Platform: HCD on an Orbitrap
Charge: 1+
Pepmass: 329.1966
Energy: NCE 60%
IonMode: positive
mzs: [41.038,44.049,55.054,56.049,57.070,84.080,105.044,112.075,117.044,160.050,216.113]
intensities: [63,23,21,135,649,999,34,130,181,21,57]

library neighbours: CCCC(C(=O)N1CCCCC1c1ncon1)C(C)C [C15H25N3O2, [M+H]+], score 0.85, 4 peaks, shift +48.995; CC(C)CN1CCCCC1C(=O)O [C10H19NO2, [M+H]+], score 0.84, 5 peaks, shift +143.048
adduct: [M+H]+
neutral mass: 328.1899
formula: C18H24N4O2
fragments: 216.113 C12H14N3O+, 117.044 C7H5N2+, 112.075 C6H10NO+, 105.044 C6H5N2+, 84.080 C5H10N+, 57.070 C4H9+, 56.049 C3H6N+, 41.038 C3H5+
diagnostic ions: 84.080 = tetrahydropyridinium (piperidine type), 57.070 = butyl cation
smiles: CCC(C)C(=O)N1CCCC(C(=O)NCc2ccnc(C#N)c2)C1
